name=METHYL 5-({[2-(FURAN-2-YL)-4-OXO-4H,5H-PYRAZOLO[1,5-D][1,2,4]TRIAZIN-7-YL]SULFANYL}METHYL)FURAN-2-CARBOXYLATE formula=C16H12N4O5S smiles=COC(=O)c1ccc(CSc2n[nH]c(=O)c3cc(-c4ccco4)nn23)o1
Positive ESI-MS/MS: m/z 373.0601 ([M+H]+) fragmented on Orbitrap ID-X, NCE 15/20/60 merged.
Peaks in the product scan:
m/z: 139.0385 111.0437 79.0175 83.0488 373.0595 51.0228
Abund: 100 38 23 8 5 2
assignment: [C7H7O3+] [C6H7O2+] [C5H3O+] [C5H7O+] [C16H13N4O5S+] [C4H3+]
